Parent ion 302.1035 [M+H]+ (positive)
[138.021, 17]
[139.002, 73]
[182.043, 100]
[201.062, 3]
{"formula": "C16H15NO5", "smiles": "O=C(O)c1coc(C(=O)N2CCOCC2c2ccccc2)c1", "instrument": "Bruker timsTOF Pro 2", "collision_energy": "20 eV", "ccs": "244.7"}
